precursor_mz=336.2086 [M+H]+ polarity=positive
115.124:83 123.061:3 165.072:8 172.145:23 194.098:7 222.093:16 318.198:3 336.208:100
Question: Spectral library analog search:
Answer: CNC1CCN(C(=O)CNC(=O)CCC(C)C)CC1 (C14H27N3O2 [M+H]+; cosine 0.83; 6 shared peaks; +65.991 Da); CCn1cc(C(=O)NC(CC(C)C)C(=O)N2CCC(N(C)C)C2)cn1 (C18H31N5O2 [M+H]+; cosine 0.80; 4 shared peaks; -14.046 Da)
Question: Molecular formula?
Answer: C18H26FN3O2
Question: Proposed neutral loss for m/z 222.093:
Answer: C6H14N2
Question: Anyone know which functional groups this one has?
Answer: amide; tertiary amine; benzene ring; piperazine; aryl fluoride
Question: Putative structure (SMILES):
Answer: CCN1CCN(C(=O)CNC(=O)CC(C)c2ccccc2F)CC1
Question: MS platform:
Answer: Bruker timsTOF Pro 2
Question: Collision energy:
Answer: 20 eV
Question: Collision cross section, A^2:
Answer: 172.1
